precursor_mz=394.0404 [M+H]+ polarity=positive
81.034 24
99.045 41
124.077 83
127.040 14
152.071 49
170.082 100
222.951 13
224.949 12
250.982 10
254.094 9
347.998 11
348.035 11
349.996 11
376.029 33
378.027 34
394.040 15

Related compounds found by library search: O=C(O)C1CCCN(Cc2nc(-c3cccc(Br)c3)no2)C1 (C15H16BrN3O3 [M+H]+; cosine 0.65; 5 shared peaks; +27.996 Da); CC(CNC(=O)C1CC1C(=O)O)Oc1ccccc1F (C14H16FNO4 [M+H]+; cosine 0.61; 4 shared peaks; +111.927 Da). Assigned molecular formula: C16H16BrN3O4. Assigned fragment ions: 376.029 C16H15BrN3O3+, 222.951 C8H4BrN2O+, 170.082 C8H12NO3+, 152.071 C8H10NO2+, 127.040 C6H7O3+, 124.077 C7H10NO+, 99.045 C5H7O2+, 81.034 C5H5O+. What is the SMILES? CC(NC(=O)C1(C(=O)O)CCC1)c1nc(-c2ccc(Br)cc2)no1. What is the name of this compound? 1-({1-[3-(4-bromophenyl)-1,2,4-oxadiazol-5-yl]ethyl}carbamoyl)cyclobutane-1-carboxylic acid. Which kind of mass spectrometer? Bruker timsTOF Pro 2. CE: 20/40/60 eV combined. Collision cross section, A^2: 183.7.
